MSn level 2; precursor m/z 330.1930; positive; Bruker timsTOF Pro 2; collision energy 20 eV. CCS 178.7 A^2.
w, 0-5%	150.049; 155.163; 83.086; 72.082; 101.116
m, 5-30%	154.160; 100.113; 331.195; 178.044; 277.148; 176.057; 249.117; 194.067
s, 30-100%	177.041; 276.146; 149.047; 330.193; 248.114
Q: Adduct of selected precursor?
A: [M+H]+
Q: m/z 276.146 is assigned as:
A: C13H18N5O2+
Q: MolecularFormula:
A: C17H23N5O2
Q: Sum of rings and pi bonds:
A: 9
Q: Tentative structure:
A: O=C(Cn1ncn2nccc2c1=O)N(CC1CC1)C1CCCCC1
